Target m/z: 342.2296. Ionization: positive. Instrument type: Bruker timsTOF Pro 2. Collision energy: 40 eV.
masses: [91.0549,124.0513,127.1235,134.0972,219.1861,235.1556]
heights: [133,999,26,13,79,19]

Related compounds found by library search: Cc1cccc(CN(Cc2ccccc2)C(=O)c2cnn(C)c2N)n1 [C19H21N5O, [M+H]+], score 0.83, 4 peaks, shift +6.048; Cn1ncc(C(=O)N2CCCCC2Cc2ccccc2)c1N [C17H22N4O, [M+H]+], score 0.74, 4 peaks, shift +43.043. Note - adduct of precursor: [M+H]+. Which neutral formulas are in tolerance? C11H29ClFN9 (+1.4 ppm), C19H27N5O (+2.2 ppm), C13H29F2N5O3 (-4.5 ppm), C13H32ClN5O3 (+8.7 ppm); 17 CHNOPSFCl formulas within 10 ppm. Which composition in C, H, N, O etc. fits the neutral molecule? C19H27N5O. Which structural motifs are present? amide, tertiary amine, benzene ring, piperazine, pyrazole. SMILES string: CCCC1CN(C(=O)c2cnn(C)c2N)CCN1Cc1ccccc1.
